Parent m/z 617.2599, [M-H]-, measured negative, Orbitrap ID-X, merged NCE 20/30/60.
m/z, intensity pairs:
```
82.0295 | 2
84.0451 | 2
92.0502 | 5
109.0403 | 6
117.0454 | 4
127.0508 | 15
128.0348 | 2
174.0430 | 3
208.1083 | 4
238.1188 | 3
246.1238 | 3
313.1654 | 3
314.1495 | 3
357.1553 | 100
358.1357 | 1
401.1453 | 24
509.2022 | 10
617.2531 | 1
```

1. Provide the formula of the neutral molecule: C33H38N4O8
2. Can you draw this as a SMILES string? c1ccc(COC(=O)NC(CCCCNC(=O)CCC(NC(=O)OCc2ccccc2)C(=O)O)C(=O)Nc2ccccc2)cc1
